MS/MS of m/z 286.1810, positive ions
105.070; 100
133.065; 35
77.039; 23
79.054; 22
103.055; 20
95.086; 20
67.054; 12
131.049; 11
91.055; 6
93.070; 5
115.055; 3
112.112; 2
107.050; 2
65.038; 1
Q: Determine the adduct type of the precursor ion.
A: [M+H-H2O]+
Q: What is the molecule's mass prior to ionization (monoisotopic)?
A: 303.1834
Q: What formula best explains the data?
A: C18H25NO3
Q: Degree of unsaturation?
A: 7
Q: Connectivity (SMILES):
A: C1CC(CC(=O)NCC2(O)CCCCC2)c2ccccc2O1
Q: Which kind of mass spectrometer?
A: Bruker timsTOF Pro 2
Q: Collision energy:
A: 60 eV
Q: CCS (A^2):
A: 166.5
